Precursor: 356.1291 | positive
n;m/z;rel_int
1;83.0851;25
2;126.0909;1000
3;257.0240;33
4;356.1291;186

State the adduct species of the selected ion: [M+H]+. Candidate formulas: C17H23Cl2N3O (0.0 ppm), C10H16F3N7O4 (+0.7 ppm), C14H19FN5O3P (+2.4 ppm), C8H21F3N5O5P (-4.0 ppm); 43 CHNOPSFCl formulas within 5 ppm. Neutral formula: C17H23Cl2N3O. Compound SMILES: CC1CCN(C(=O)N2CCN(c3cc(Cl)ccc3Cl)CC2)CC1. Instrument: Orbitrap ID-X. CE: NCE 20%.
